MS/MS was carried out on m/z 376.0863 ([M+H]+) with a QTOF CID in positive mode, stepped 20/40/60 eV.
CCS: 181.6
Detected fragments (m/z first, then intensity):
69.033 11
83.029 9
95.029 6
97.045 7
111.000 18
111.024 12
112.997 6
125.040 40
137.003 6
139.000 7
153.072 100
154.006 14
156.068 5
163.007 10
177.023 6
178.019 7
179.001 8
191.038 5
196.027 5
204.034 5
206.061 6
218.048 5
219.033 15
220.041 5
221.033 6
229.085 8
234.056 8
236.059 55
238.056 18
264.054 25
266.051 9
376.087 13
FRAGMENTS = 153.072 C9H10FO+, 125.040 C7H6FO+, 111.024 C6H4FO+, 111.000 C6H4Cl+, 69.033 C4H5O+
FORMULA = C18H15ClFN3O3
GROUPS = amide, benzene ring, aryl fluoride, aryl chloride
SMILES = CCC(Oc1ccccc1F)C(=O)Nc1nonc1-c1ccc(Cl)cc1
